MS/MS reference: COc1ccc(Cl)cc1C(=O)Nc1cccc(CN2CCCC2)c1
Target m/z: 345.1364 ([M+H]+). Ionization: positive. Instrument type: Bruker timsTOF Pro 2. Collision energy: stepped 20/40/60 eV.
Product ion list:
strong (>30%): 132.045 [C8H6NO+] 239.094 274.063 [C15H13ClNO2+] 345.137 [C19H22ClN2O2+]
medium (5-30%): 77.039 [C6H5+] 79.054 [C6H7+] 169.006 [C8H6ClO2+] 196.080 224.071 [C14H10NO2+] 243.042 259.040 [C14H10ClNO2+]
